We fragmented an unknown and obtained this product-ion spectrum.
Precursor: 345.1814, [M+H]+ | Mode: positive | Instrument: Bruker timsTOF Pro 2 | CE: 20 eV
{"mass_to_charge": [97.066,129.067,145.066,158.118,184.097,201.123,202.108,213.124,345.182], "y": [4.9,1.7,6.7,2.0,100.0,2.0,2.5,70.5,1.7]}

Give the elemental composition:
C19H24N2O4
Tentative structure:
N1(C(=O)NCc2c(C)oc3ccccc23)CCOC2(CCCOC2)C1
Substance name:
N-[(2-methyl-1-benzofuran-3-yl)methyl]-1,8-dioxa-4-azaspiro[5.5]undecane-4-carboxamide
